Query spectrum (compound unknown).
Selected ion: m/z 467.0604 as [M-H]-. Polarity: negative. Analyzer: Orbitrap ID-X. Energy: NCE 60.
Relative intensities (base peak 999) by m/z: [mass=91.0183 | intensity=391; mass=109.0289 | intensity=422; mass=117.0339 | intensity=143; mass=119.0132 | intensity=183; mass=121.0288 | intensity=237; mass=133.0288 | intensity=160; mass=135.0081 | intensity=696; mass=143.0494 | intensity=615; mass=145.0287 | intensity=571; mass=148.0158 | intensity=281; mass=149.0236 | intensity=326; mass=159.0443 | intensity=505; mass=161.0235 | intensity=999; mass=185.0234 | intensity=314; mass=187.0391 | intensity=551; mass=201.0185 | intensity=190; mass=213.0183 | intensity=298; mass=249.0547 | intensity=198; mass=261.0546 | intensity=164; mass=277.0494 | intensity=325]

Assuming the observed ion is [M-H]-, M is 467.0604 + 1.0073 = 468.0677 Da.
A 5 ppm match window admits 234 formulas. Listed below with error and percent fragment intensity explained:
C22H19F3O4S2 0.0 ppm, 100%
C16H13FN6O10 -0.1 ppm, 100%
C12H9F5N10O5 -0.2 ppm, 100%
C24H17FO7S -0.5 ppm, 100%
C23H16O11 -3.4 ppm, 100%
Equal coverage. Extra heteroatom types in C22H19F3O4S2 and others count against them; C23H16O11 stands (-3.4 ppm, RDBE 16).
Given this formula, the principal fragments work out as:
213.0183 C12H5O4-, loss of C11H10O7
201.0185 C11H5O4-, loss of C12H10O7
187.0391 C11H7O3-, loss of C12H8O8
185.0234 C11H5O3-, loss of C12H10O8
161.0235 C9H5O3-, loss of C14H10O8
159.0443 C10H7O2-, loss of C13H8O9
145.0287 C9H5O2-, loss of C14H10O9
Assign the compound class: 1-benzopyrans
Solution: cromolyn (C23H16O11), SMILES C(=O)(O)c1cc(=O)c2c(OCC(O)COc3cccc4oc(C(=O)O)cc(=O)c34)cccc2o1.
